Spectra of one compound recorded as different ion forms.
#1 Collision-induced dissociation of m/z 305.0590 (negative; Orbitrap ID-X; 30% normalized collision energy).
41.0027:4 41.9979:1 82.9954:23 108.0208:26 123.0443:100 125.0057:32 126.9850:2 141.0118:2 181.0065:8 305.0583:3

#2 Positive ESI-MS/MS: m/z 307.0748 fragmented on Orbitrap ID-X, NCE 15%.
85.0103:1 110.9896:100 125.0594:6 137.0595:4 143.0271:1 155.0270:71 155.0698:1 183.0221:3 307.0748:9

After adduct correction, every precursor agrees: 306.0663 from 305.0590 as [M-H]-; 306.0675 from 307.0748 as [M+H]+.
What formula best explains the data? C14H14N2O4S
Q: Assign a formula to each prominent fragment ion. from the [M-H]- precursor, 181.0065 C7H5N2O2S-, 123.0443 C7H7O2-, 108.0208 C6H4O2-, 82.9954 C4H3S-, 41.0027 C2HO-
Can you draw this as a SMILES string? COc1ccccc1OCC(=O)NNC(=O)c1cccs1
